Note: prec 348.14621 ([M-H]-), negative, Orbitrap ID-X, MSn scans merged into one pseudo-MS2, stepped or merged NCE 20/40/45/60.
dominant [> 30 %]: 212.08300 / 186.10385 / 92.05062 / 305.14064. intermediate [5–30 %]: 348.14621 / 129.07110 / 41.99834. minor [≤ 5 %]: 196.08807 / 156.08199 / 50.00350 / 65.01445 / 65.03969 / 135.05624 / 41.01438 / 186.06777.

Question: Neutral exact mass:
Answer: 349.1539
Question: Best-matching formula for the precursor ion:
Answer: C19H18N5O2-
Question: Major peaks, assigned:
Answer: 212.08300 C12H10N3O-, 186.10385 C11H12N3-, 92.05062 C6H6N-
Question: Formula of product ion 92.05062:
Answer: C6H6N-
Question: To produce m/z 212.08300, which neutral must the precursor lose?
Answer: C7H8N2O
Question: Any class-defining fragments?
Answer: 41.99834 = cyanate
Question: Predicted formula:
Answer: C19H19N5O2
Question: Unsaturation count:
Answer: 13
Question: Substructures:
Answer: amide, urea, benzene ring, pyrazole
Question: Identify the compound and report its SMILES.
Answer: Cc1cc(C)cc(-c2cc(NC(=O)c3ccc(NC(N)=O)cc3)n[nH]2)c1
